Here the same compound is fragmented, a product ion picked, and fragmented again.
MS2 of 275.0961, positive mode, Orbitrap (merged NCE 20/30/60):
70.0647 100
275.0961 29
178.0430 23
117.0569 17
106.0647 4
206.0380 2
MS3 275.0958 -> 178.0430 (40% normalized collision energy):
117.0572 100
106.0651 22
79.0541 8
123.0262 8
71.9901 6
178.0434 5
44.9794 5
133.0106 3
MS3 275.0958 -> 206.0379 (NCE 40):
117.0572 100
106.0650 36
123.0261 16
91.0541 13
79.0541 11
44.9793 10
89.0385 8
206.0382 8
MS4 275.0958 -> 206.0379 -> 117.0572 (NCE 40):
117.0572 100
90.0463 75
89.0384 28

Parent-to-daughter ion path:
C13H15N4OS+ -(C5H7NO)-> C8H8N3S+
C13H15N4OS+ -(C4H7N)-> C9H8N3OS+
{"adduct": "[M+H]+", "formula": "C13H14N4OS", "smiles": "c1cccc(-c2nnsc2NC(=O)C2CCCN2)c1"}
